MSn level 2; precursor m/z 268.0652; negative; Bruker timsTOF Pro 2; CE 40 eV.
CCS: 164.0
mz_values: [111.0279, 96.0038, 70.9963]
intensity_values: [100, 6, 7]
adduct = [M-H]-
formula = C12H15NO4S
smiles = Cc1cc(C(=O)N2CCOC(C(=O)O)C2)sc1C
